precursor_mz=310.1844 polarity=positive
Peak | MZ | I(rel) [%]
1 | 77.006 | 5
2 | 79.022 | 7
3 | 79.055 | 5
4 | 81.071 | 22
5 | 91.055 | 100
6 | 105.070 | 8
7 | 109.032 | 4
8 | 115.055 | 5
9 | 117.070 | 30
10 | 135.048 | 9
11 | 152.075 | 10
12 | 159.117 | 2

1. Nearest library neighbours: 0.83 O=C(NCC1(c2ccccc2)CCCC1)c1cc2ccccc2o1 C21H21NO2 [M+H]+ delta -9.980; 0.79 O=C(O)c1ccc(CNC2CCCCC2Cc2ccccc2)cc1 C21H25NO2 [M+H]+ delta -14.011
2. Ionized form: [M+H]+
3. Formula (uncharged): C17H27NO2S
4. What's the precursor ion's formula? C17H28NO2S+
5. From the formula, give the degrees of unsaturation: 5
6. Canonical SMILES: CCS(=O)(=O)CC(C)NC1CCC(C)(c2ccccc2)C1
7. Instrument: Bruker timsTOF Pro 2
8. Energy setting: 40 eV
9. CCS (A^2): 177.2
